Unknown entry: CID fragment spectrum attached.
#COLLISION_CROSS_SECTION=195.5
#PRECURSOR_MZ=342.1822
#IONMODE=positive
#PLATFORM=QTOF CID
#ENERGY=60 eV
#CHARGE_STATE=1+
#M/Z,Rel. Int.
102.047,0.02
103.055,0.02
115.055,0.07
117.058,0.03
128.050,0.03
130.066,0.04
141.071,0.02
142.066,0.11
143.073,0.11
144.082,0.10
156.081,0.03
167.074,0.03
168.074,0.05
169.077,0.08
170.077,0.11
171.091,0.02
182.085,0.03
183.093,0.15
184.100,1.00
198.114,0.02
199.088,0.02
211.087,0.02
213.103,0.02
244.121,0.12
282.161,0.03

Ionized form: [M+H]+. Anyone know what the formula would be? C19H23N3O3. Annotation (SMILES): Cc1nn(-c2ccc(C(=O)NC3CC3C)cc2)c(C)c1CCC(=O)O.
